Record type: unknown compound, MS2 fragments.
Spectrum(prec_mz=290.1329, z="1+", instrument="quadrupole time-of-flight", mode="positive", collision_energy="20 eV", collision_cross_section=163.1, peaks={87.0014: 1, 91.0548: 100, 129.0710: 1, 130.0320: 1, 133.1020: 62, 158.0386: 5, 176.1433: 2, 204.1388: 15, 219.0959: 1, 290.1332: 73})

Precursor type [M+H]+; M(neutral) = 290.1329 - 1.0073 = 289.1256 Da.
Against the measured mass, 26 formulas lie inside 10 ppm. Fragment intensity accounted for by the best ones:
C15H19N3OS +2.6 ppm, 99%
C13H24NO2PS -3.2 ppm, 96%
C13H21FNO3P +4.5 ppm, 99%
C17H17F2NO -7.6 ppm, 95%
Coverage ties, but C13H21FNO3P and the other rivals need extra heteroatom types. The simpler C15H19N3OS is right (+2.6 ppm; RDBE 8).
Fragments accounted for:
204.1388 C13H18NO+, loss of C2H2N2S
158.0386 C5H8N3OS+, loss of C10H12
133.1020 C10H13+, loss of C5H7N3OS
91.0548 C7H7+, loss of C8H13N3OS; benzyl/tropylium
Fragment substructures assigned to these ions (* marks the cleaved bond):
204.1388 *C(=O)N(CC)C(CC)Cc1ccccc1
158.0386 *N(CC)C(=O)c1cnns1
133.1020 *C(CC)Cc1ccccc1
91.0548 *Cc1ccccc1
What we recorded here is N-ethyl-N-(1-phenylbutan-2-yl)-1,2,3-thiadiazole-5-carboxamide, with formula C15H19N3OS and SMILES CCC(Cc1ccccc1)N(CC)C(=O)c1cnns1.
